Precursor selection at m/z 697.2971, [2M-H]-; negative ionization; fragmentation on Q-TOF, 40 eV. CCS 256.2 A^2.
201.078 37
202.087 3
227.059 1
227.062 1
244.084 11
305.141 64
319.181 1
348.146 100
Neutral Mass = 349.1539
Formula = C19H19N5O2
Fragments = 348.146 C19H18N5O2-; 305.141 C18H17N4O-; 201.078 C10H9N4O-
Name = 3-(carbamoylamino)-N-[1-(2-phenylethyl)-1H-pyrazol-5-yl]benzamide
Smiles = NC(=O)Nc1cccc(C(=O)Nc2ccnn2CCc2ccccc2)c1
